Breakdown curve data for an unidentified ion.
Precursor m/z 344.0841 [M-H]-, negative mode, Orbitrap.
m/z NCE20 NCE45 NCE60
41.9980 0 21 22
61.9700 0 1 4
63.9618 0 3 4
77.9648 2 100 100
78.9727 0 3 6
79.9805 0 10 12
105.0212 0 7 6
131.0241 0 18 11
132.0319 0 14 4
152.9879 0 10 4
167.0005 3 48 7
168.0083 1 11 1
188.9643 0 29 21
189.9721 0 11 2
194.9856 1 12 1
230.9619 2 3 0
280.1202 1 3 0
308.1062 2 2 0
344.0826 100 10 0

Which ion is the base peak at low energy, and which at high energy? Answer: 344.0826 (C14H19ClN3O3S-) and 77.9648 (NO2S-), respectively.
{"fragments": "189.9721 C6H5ClNO2S-, 167.0005 C7H4ClN2O-, 152.9879 C6H3NO2S-, 132.0319 C7H4N2O-, 131.0241 C7H3N2O-, 79.9805 H2NO2S-, 77.9648 NO2S-, 41.9980 CNO-", "formula": "C14H20ClN3O3S", "smiles": "O=C(NN1C(C)CCCC1C)c1ccc(Cl)c(S(N)(=O)=O)c1", "name": "clopamide"}
